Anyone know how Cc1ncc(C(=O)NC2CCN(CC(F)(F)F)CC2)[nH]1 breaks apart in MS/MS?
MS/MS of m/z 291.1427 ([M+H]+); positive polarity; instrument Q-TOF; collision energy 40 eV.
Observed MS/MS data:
81.0454:6 108.0561:3[C5H6N3+] 109.0402:98[C5H5N2O+] 110.0217:17[C3H3F3N+] 112.0375:13[C3H5F3N+] 138.0534:26[C5H7F3N+] 164.0699:6[C7H9F3N+] 166.0844:100[C7H11F3N+]
